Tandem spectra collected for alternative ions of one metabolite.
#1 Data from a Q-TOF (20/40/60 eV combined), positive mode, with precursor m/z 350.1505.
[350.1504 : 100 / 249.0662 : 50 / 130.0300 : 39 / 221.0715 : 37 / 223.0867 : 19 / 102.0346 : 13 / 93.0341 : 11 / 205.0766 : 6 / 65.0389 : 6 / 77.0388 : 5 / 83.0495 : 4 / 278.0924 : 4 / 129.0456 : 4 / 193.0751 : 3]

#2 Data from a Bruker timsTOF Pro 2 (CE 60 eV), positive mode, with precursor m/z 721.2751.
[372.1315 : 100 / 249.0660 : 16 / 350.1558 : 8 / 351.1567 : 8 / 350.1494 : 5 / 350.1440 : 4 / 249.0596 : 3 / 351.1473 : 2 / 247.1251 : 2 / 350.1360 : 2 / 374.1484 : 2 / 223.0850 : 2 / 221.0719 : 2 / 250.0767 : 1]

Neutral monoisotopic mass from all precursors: 349.1432 from 350.1505 as [M+H]+, 349.1429 from 721.2751 as [2M+Na]+.
FORMULA: C20H19N3O3
FRAGMENTS: from the [M+H]+ precursor, 249.0662 C15H9N2O2+; 223.0867 C14H11N2O+; 221.0715 C14H9N2O+; 130.0300 C8H4NO+; 93.0341 C6H5O+
SMILES: O=C(NCC1CCOC1)c1nn(-c2ccccc2)c(=O)c2ccccc12
NAME: 4-oxo-N-[(oxolan-3-yl)methyl]-3-phenyl-3,4-dihydrophthalazine-1-carboxamide
